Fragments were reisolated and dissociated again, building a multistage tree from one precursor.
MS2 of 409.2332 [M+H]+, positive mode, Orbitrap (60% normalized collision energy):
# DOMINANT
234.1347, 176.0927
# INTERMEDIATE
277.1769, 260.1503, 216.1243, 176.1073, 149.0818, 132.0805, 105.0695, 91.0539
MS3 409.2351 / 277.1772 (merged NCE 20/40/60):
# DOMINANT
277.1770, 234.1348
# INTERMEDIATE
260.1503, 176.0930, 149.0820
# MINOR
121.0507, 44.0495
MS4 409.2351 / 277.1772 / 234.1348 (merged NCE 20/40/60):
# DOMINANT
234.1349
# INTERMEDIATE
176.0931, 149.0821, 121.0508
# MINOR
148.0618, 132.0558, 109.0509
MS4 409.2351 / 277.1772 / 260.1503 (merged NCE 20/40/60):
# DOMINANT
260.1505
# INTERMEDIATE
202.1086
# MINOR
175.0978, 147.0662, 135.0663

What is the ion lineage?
C22H29N6O2+, minus C9H8O gives C13H21N6O+, minus C2H5N gives C11H16N5O+
C22H29N6O2+, minus C9H8O gives C13H21N6O+, minus H3N gives C13H18N5O+
{"formula": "C22H28N6O2", "smiles": "CC1CN(c2ncnc3c2cnn3CCNC(=O)CCc2ccccc2)CC(C)O1"}
